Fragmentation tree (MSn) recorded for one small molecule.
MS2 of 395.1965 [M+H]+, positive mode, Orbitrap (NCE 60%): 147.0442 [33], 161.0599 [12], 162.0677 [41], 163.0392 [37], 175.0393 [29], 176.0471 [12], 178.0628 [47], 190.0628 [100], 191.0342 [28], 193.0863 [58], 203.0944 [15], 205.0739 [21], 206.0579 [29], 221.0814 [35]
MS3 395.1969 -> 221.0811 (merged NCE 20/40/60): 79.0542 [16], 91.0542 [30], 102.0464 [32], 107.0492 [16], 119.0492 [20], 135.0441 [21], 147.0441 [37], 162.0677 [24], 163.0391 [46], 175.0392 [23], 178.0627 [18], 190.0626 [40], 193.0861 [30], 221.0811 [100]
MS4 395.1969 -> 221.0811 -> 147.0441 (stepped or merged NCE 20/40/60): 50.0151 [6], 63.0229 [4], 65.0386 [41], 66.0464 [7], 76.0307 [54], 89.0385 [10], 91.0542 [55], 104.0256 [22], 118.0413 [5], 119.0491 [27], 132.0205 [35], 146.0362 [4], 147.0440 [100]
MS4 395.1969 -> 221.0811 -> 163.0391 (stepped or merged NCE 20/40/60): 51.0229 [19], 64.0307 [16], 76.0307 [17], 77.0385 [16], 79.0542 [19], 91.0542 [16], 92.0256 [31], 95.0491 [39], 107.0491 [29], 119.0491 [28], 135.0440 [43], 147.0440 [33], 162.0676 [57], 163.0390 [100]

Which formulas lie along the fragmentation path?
C23H27N2O4+ -(C11H14N2)-> C12H13O4+ -(C3H6O2)-> C9H7O2+
C23H27N2O4+ -(C11H14N2)-> C12H13O4+ -(C3H6O)-> C9H7O3+
Composition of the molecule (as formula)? C23H26N2O4. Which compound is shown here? TG4-155. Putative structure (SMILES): COc1cc(C=CC(=O)NCCn2c(C)cc3ccccc32)cc(OC)c1OC.
